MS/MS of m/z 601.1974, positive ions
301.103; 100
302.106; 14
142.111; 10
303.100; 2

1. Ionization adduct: [2M+H]+
2. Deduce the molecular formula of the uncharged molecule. C13H17FN2O3S
3. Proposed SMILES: C1(N)CCN(C(=O)C(C)S(=O)(=O)c2ccc(F)cc2)C1
4. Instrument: Bruker timsTOF Pro 2
5. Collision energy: stepped 20/40/60 eV
6. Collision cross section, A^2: 234.3
